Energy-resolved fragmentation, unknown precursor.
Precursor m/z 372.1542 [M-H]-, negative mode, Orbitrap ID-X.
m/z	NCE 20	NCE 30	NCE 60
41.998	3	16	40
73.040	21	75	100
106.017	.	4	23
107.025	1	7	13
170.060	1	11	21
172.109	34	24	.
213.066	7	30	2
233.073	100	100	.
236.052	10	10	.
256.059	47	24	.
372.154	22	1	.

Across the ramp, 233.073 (C12H10FN2O2-) is the base peak at the low end and 73.040 (C2H5N2O-) at the high end.
fragments	256.059 C12H9F3NO2-, 233.073 C12H10FN2O2-, 213.066 C12H9N2O2-, 172.109 C7H14N3O2-, 170.060 C11H8NO-, 107.025 C5H3N2O-, 106.017 C5H2N2O-, 73.040 C2H5N2O-
formula	C17H22F3N3O3
smiles	CC(C)(C)NC(=O)NC(=O)CNC1Cc2ccccc2OC1C(F)(F)F
